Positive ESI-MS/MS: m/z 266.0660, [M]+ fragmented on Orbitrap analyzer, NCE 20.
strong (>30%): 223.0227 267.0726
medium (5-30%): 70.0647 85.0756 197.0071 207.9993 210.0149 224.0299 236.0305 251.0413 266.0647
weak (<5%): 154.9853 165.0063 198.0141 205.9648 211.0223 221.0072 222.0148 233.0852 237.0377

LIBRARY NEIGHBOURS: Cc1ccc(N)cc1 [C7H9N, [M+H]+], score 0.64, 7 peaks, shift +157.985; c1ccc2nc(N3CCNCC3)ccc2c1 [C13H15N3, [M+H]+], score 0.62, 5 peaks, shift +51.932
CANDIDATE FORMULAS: C9H15ClN2O5 (-1.5 ppm), C5H13F3N4O3S (+1.9 ppm), C11H14N4S2 (+2.1 ppm), C15H13ClF2 (-3.1 ppm); 16 CHNOPSFCl formulas within 5 ppm
FORMULA: C11H14N4S2
GROUPS: secondary amine, thioether, piperazine, thiophene
SMILES: c1ccc(C2=NN=C(N3CCNCC3)SC2)s1
NAME: ZERENEX ZXG007313
